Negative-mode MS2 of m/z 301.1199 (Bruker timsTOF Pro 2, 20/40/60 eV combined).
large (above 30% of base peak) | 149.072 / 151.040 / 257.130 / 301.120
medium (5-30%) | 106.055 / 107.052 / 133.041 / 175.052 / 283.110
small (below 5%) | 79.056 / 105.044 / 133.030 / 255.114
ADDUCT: [M-H]-
FORMULA: C16H18N2O4
SMILES: CC(=O)Nc1ccc(NC(=O)C2CC=CCC2C(=O)O)cc1
